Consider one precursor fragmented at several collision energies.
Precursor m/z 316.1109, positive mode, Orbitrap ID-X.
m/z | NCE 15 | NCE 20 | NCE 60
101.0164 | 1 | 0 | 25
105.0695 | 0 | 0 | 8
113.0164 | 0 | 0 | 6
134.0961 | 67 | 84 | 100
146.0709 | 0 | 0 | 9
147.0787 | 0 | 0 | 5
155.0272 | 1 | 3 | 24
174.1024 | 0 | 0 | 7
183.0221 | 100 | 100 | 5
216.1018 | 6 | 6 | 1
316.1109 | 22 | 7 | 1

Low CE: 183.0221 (C7H7N2O2S+) most intense. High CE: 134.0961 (C9H12N+) most intense.
Adduct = [M+H]+
Formula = C16H17N3O2S
Smiles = Cc1ccc(N2CC(C(=O)Nc3nccs3)CC2=O)c(C)c1
Name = 1-(2,4-dimethylphenyl)-5-oxo-N-(1,3-thiazol-2-yl)pyrrolidine-3-carboxamide
